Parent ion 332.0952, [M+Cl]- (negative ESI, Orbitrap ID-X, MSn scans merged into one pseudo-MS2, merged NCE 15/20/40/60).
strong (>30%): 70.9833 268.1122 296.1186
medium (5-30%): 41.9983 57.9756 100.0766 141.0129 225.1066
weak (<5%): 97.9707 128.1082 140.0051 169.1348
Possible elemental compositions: C12H19N5O2S (-0.5 ppm), C10H13F2N9 (-1.3 ppm), C10H21FN3O4P (+1.4 ppm), C13H25Cl2NO2 (-1.5 ppm), C7H20ClN9S (+2.4 ppm); 13 CHNOPSFCl formulas within 5 ppm
Suggest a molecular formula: C12H19N5O2S
Losses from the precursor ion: ClH (hydrogen chloride) to 296.1186
Can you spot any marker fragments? 41.9983 = cyanate
Detected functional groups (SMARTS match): amide, urea, piperazine
Canonical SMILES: CC(C)(C)C(=O)N1CCN(C(=O)Nc2cnns2)CC1
Library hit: 4-(2,2-dimethylpropanoyl)-N-(1,2,3-thiadiazol-5-yl)piperazine-1-carboxamide
